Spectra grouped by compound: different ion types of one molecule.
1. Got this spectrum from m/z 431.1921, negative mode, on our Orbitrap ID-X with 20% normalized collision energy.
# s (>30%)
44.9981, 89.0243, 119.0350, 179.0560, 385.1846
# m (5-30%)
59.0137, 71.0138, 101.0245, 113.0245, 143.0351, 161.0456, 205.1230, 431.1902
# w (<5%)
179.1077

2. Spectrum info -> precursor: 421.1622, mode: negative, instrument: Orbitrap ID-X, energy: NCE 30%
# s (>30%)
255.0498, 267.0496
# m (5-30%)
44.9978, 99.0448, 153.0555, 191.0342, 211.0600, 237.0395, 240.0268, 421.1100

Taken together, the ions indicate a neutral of 386.1939 from 431.1921 as [M+HCOO]-, 386.1928 from 421.1622 as [M+Cl]-.
{"formula": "C19H30O8", "fragments": "from the [M+HCOO]- precursor, 179.0560 C6H11O6-; 161.0456 C6H9O5-; 119.0350 C4H7O4-; 89.0243 C3H5O3-; 44.9981 CHO2-", "np_class": "Terpenoids > Apocarotenoids > Megastigmanes", "smiles": "CC1=CC(=O)CC(C)(C)C1C=CC(CO)OC1OC(CO)C(O)C(O)C1O", "reported_from": "Opuntia ficus-indica"}
